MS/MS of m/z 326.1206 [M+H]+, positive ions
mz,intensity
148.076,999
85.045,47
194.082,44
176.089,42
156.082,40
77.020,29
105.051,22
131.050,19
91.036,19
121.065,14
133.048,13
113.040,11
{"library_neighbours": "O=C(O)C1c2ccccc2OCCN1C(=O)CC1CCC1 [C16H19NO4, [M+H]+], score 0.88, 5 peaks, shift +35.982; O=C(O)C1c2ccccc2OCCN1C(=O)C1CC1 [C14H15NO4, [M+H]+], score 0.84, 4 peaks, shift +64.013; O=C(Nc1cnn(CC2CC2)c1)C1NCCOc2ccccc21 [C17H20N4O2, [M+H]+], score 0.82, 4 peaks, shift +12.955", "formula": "C16H17F2NO4", "precursor_ion": "C16H18F2NO4+", "smiles": "O=C(O)C1c2ccccc2OCCN1C(=O)CC1CC(F)(F)C1", "instrument": "Bruker timsTOF Pro 2", "collision_energy": "40 eV", "ccs": "169.6"}
